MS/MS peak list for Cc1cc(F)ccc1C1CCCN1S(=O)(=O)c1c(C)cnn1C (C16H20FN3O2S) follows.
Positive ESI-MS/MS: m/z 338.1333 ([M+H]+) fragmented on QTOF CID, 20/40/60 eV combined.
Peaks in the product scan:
338.1341 | 1.00; 228.0812 | 0.06; 163.0925 | 0.22; 159.0231 | 0.10; 148.0689 | 0.09; 135.0608 | 0.07; 123.0610 | 0.18; 97.0764 | 0.09
CCS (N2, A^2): 169.5
